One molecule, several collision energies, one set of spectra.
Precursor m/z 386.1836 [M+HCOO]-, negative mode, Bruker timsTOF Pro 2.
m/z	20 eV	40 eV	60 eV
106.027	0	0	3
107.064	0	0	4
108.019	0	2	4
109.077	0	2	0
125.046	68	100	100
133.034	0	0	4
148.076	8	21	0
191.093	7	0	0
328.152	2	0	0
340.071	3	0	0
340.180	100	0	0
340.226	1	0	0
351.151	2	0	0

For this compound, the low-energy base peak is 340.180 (C18H22N5O2-) and the high-energy base peak is 125.046 (C4H5N4O-).
1. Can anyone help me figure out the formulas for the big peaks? 340.180 C18H22N5O2-; 148.076 C9H10NO-; 125.046 C4H5N4O-
2. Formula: C18H23N5O2
3. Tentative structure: Cc1cccc(C)c1C(=O)N1CCC(n2cnc(C(N)=O)c2N)CC1
